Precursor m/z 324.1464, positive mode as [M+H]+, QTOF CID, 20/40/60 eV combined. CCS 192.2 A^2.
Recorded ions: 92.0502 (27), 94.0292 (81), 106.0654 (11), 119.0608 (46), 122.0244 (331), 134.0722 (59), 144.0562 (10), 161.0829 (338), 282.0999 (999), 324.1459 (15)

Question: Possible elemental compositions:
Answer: C14H18FN5O3 (-0.8 ppm), C17H17N5O2 (+2.8 ppm), C12H23FN3O4P (-5.9 ppm); 34 CHNOPSFCl formulas within 10 ppm
Question: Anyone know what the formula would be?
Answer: C17H17N5O2
Question: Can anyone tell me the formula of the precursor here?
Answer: C17H18N5O2+
Question: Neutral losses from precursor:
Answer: C3H6 (propene) to 282.0999
Question: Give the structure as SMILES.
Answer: CC(C)Oc1ccc(C(=O)Nc2cccc(-c3nnc[nH]3)c2)cn1
